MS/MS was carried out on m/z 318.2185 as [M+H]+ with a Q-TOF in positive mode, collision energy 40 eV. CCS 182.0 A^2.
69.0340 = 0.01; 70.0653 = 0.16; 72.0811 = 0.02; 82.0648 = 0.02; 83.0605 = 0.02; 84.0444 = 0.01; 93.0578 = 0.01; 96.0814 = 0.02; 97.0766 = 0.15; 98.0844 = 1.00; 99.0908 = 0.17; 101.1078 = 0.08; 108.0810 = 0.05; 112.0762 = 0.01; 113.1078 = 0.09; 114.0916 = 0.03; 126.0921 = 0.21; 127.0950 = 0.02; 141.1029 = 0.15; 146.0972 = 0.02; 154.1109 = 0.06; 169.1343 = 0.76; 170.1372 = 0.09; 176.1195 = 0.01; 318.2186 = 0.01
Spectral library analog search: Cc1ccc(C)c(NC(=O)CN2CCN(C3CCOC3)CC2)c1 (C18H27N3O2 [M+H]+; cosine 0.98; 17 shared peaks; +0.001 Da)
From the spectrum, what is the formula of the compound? C18H27N3O2
Please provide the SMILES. CCc1cccc(NC(=O)CN2CCN(C3CCOC3)CC2)c1
Identified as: N-(3-ethylphenyl)-2-[4-(oxolan-3-yl)piperazin-1-yl]acetamide
